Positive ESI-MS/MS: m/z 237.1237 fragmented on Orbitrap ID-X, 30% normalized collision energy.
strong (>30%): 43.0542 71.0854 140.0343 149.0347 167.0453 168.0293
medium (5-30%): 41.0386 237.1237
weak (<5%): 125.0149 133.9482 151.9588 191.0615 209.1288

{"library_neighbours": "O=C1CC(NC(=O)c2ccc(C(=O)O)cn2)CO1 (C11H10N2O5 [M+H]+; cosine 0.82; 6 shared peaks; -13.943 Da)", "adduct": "[M+H]+", "candidate_formulas": "C12H16N2O3 (+1.4 ppm), C10H18F2N2S (+2.3 ppm), C9H17FN2O4 (-3.4 ppm)", "formula": "C12H16N2O3", "fragments": "167.0453 C7H7N2O3+; 149.0347 C7H5N2O2+; 71.0854 C5H11+", "groups": "carboxylic acid, amide, pyridine", "smiles": "CC(C)(C)CNC(=O)c1ccc(C(=O)O)cn1"}
